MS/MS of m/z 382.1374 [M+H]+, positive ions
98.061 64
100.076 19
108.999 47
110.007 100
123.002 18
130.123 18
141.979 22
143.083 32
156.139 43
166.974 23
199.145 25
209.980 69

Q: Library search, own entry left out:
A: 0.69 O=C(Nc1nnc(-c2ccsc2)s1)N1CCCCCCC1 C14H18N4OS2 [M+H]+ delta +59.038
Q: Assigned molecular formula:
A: C16H23N5O2S2
Q: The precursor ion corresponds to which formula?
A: C16H24N5O2S2+
Q: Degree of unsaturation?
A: 8
Q: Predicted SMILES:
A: CC(C)CN1CCOC(CNC(=O)Nc2nnc(-c3ccsc3)s2)C1
Q: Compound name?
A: 1-{[4-(2-methylpropyl)morpholin-2-yl]methyl}-3-[5-(thiophen-3-yl)-1,3,4-thiadiazol-2-yl]urea
Q: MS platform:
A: Bruker timsTOF Pro 2
Q: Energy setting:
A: 60 eV
Q: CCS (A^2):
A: 198.3
